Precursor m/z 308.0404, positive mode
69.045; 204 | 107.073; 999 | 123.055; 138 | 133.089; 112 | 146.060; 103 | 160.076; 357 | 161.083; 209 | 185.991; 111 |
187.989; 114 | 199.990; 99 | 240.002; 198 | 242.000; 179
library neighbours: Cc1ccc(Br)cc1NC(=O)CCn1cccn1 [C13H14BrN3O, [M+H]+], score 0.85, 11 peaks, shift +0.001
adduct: [M+H]+
neutral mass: 307.0320
formula: C13H14BrN3O
fragments: 240.002 C10H11BrNO+; 161.083 C10H11NO+; 160.076 C10H10NO+; 107.073 C7H9N+; 69.045 C3H5N2+
groups: amide, benzene ring, pyrazole, aryl bromide
smiles: c1ccnn1CCC(=O)Nc1ccc(Br)c(C)c1
instrument: Bruker timsTOF Pro 2
collision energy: 40 eV
ccs: 165.2
